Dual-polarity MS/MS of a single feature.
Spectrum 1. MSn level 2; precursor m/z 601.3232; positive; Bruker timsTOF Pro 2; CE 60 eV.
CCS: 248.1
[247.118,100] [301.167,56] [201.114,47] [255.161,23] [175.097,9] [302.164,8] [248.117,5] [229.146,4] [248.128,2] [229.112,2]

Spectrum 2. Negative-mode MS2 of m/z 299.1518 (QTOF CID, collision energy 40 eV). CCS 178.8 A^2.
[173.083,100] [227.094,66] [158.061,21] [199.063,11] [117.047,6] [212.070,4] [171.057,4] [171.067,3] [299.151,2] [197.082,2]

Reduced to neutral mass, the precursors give 300.1580 from 601.3232 as [2M+H]+, 300.1591 from 299.1518 as [M-H]-.
formula	C16H20N4O2
fragments	from the [2M+H]+ precursor, 301.167 C16H21N4O2+, 255.161 C15H19N4+, 247.118 C12H15N4O2+, 229.146 C13H17N4+, 201.114 C11H13N4+
smiles	CC(OCC1CC1)C(=O)Nc1cccc(-c2nncn2C)c1
